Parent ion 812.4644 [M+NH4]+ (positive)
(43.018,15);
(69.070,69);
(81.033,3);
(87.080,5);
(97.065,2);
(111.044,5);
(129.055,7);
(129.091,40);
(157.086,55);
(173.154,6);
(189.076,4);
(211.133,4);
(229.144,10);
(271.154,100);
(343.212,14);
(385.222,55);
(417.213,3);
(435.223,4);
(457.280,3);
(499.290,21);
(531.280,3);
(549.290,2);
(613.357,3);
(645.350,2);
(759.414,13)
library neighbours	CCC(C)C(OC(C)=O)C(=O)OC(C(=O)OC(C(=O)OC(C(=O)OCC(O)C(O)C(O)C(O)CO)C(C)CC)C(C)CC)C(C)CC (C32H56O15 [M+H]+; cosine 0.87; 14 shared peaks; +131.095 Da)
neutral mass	794.4300
formula	C38H66O17
fragments	499.290 C26H43O9+, 385.222 C20H33O7+, 343.212 C18H31O6+, 271.154 C14H23O5+, 157.086 C8H13O3+, 129.091 C7H13O2+, 69.070 C5H9+, 43.018 C2H3O+
rdbe	6
smiles	CCC(C)C(OC(C)=O)C(=O)OC(C(=O)OC(C(=O)OC(C(=O)OC(C(=O)OCC(O)C(O)C(O)C(O)CO)C(C)CC)C(C)CC)C(C)CC)C(C)CC
instrument	Orbitrap ID-X, MSn scans merged into one pseudo-MS2
collision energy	NCE 15/20/40/60 merged
